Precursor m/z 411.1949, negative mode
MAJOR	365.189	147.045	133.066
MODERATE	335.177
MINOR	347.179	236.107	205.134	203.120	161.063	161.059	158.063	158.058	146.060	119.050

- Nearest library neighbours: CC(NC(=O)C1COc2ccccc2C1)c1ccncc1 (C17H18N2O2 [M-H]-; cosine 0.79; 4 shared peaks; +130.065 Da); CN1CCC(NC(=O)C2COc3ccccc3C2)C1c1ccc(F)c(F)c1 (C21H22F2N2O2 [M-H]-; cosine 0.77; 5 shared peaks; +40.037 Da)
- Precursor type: [M+HCOO]-
- Formula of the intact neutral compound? C22H26N2O3
- Major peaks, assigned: 365.189 C22H25N2O3-, 335.177 C21H23N2O2-, 147.045 C9H7O2-, 133.066 C9H9O-, 119.050 C8H7O-
- What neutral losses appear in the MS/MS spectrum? CH2O2 (formic acid from the adduct) to 365.189
- Please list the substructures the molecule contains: amide, benzene ring
- Structure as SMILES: CCC(C)NC(=O)c1cccc(CNC(=O)C2COc3ccccc3C2)c1
- Instrument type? Bruker timsTOF Pro 2
- Collision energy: 40 eV
- Collision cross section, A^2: 202.5
